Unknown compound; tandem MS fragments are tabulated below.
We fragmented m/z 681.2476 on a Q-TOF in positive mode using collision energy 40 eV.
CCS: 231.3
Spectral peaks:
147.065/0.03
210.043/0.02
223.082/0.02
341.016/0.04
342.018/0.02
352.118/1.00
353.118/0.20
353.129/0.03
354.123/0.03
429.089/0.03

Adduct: [2M+Na]+
Formula: C16H16FN5O2
Groups: amide; lactam; benzene ring; pyrimidine; aryl fluoride
Smiles: O=C1CC(C(=O)NCCNc2ncccn2)c2ccc(F)cc2N1
